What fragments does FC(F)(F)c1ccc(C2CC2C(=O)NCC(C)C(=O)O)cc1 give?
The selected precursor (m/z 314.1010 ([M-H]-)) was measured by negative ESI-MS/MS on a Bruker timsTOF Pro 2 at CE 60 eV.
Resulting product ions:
+++ [> 30 %]: 125.0389 [C10H5-],145.0459 [C10H6F-]
++ [5–30 %]: 102.0576 [C4H8NO2-]
Collision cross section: 180.5
